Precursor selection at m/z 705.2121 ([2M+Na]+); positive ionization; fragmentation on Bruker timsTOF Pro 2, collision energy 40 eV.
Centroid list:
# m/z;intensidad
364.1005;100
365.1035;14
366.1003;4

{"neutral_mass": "341.1106", "formula": "C16H18ClF2N3O"}
